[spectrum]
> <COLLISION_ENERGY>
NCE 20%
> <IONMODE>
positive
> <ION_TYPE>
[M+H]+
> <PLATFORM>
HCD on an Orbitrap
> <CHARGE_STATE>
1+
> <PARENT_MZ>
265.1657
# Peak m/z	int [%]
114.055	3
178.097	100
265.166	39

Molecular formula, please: C13H20N4O2
Major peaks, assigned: 178.097 C9H12N3O+; 114.055 C5H8NO2+
Notes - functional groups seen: urea; morpholine; pyrrolidine; pyrazole
Write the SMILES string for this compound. C1C(n2cc(C)cn2)CCN1C(=O)N1CCOCC1
